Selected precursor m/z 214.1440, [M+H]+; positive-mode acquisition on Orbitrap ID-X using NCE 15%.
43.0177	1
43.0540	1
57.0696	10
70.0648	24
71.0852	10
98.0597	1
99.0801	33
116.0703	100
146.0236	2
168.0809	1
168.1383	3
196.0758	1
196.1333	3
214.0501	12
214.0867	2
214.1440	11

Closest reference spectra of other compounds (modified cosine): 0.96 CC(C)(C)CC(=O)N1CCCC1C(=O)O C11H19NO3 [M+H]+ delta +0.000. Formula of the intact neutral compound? C11H19NO3.
